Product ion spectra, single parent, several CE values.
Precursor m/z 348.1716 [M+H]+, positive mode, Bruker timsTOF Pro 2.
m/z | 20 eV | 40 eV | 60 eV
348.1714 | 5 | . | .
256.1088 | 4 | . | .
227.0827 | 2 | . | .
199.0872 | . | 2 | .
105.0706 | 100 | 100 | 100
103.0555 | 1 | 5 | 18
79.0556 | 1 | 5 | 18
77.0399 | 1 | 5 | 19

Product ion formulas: 105.0706 C8H9+; 103.0555 C8H7+; 79.0556 C6H7+; 77.0399 C6H5+. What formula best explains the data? C21H21N3O2. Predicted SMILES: Cc1ccc(CN2CC(c3nc(-c4ccc(C)cc4)no3)CC2=O)cc1.
